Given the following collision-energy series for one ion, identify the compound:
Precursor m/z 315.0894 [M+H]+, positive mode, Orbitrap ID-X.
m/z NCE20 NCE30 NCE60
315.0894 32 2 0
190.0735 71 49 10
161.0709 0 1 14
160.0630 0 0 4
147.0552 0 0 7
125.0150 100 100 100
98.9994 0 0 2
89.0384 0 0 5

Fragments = 190.0735 C10H10N2O2+; 161.0709 C9H9N2O+; 125.0150 C7H6Cl+
Formula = C17H15ClN2O2
Smiles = COc1cc(N)c2nc(OCc3cccc(Cl)c3)ccc2c1
Name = 2-[(3-chlorobenzyl)oxy]-6-methoxy-8-quinolinylamine
